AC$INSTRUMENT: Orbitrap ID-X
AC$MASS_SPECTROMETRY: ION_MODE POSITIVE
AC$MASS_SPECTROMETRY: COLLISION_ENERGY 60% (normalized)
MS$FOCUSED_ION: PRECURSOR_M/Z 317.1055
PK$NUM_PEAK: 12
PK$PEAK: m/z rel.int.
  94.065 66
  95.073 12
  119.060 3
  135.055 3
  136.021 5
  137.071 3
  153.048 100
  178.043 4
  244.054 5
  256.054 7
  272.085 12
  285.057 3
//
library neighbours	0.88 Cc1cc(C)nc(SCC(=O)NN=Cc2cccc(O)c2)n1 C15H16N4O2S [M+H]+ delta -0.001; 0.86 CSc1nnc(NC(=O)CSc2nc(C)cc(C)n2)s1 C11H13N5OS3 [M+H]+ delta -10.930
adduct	[M+H]+
neutral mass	316.0994
formula	C15H16N4O2S
fragments	153.048 C7H9N2S+; 95.073 C6H9N+; 94.065 C6H8N+
smiles	n1c(C)cc(C)nc1SCC(=O)Nc1oc(C)c(C)c1C#N
